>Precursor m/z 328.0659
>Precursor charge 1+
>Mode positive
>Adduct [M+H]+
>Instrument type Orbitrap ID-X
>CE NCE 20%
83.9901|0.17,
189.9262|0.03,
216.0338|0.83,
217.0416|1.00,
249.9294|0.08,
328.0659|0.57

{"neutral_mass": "327.0590", "formula": "C15H10FN5OS", "fragments": "217.0416 C9H7N5S+, 216.0338 C9H6N5S+", "smiles": "Fc1ccc(OCc2nnc3sc(-c4cccnc4)nn23)cc1", "name": "4-fluorophenyl [6-(3-pyridinyl)[1,2,4]triazolo[3,4-b][1,3,4]thiadiazol-3-yl]methyl ether"}
